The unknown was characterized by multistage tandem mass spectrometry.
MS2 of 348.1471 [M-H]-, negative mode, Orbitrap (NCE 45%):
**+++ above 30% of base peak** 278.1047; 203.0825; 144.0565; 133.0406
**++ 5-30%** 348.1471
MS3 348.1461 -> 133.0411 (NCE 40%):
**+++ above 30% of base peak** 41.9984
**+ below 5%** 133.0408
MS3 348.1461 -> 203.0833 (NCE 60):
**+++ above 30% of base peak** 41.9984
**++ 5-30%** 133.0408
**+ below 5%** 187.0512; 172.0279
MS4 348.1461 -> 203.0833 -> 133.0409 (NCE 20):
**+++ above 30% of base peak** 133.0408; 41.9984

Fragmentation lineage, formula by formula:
C19H18N5O2- -(C12H13N3O)-> C7H5N2O-
C19H18N5O2- -(C8H7N3)-> C11H11N2O2- -(C4H6O)-> C7H5N2O-
Formula	C19H19N5O2
Smiles	CC(C)C(=O)Nc1cccc(NC(=O)c2cccc(-c3ncn[nH]3)c2)c1
